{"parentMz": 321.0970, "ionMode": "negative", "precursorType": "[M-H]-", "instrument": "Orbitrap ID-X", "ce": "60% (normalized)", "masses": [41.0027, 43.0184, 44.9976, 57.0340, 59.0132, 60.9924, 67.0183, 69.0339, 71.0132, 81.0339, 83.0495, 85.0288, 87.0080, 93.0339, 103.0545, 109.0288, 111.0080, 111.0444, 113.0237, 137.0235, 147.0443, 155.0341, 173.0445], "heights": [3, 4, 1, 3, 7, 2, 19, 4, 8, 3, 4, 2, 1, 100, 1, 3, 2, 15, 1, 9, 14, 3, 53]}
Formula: C16H18O7
Smiles: O=C(C=Cc1ccccc1)OC1C(O)CC(O)(C(=O)O)CC1O
Name: 4-O-Cinnamoylquinic acid
